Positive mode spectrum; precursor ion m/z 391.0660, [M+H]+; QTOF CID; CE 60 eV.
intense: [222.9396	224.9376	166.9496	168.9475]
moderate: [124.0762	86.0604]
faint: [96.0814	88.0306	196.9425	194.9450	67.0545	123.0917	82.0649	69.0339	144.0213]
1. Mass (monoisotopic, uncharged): 390.0579
2. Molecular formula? C18H19BrN2O3
3. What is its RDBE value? 10
4. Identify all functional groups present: amide, lactam, benzene ring, piperidine, furan, aryl bromide
5. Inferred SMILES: O=C(c1cc2cc(Br)ccc2o1)N1CCC(N2CCCC2=O)CC1
6. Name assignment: 1-[1-(5-bromo-1-benzofuran-2-carbonyl)piperidin-4-yl]pyrrolidin-2-one
